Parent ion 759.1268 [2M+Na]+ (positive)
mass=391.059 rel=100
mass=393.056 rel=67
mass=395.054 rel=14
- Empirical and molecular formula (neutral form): C17H18Cl2N2O3
- Instrument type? Bruker timsTOF Pro 2
- Which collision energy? stepped 20/40/60 eV
- CCS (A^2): 266.9
